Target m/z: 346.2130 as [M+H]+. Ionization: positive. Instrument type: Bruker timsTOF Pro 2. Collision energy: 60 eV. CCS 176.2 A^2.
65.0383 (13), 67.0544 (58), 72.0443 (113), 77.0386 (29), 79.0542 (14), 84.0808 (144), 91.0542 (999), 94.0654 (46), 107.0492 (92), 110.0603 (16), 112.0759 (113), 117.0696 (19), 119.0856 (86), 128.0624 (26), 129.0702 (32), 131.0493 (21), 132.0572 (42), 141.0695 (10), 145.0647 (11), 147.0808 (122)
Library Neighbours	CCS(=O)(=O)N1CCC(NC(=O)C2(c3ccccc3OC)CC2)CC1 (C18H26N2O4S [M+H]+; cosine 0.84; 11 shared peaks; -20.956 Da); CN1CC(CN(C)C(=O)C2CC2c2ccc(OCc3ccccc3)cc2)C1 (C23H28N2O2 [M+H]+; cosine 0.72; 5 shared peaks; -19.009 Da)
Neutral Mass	345.2052
Formula	C19H27N3O3
Fragments	147.0808 C10H11O+; 119.0856 C9H11+; 112.0759 C6H10NO+; 107.0492 C7H7O+; 91.0542 C7H7+; 84.0808 C5H10N+; 72.0443 C3H6NO+; 67.0544 C5H7+
Smiles	CC(NC(=O)C1CCN(C(=O)N(C)C)CC1)C1COc2ccccc21
Name	N4-[1-(2,3-dihydro-1-benzofuran-3-yl)ethyl]-N1,N1-dimethylpiperidine-1,4-dicarboxamide
